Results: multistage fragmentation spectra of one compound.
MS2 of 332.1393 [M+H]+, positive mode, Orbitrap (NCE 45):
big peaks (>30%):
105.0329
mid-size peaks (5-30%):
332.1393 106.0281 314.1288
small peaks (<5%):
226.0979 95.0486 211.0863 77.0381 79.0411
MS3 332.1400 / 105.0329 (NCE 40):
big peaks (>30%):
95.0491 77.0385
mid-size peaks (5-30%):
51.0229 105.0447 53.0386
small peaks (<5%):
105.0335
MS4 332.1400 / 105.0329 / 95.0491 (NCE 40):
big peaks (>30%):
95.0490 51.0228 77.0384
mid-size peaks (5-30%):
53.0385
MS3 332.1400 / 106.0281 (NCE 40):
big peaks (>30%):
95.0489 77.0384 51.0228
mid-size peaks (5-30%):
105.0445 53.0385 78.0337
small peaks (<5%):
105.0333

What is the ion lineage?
C20H18N3O2+, minus C13H13N3O gives C7H5O+
C20H18N3O2+, minus C14H14N2O gives C6H4NO+
FORMULA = C20H17N3O2
SMILES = C(=O)(Nc1ccc(NC(=O)c2ccncc2)cc1C)c1ccccc1
